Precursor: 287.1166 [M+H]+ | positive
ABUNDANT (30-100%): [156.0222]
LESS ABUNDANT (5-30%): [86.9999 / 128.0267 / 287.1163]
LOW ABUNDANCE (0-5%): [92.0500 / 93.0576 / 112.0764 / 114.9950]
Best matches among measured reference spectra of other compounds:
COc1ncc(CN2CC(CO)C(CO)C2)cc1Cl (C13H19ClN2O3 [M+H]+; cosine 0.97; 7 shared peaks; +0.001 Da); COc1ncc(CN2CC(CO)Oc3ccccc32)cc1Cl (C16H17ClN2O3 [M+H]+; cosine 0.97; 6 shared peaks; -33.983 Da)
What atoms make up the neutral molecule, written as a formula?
C13H19ClN2O3
Calculated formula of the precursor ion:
C13H20ClN2O3+
Which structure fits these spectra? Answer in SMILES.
COc1ncc(CN2CCC(O)C(CO)C2)cc1Cl
MS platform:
Bruker timsTOF Pro 2
Collision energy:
stepped 20/40/60 eV
CCS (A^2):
169.7
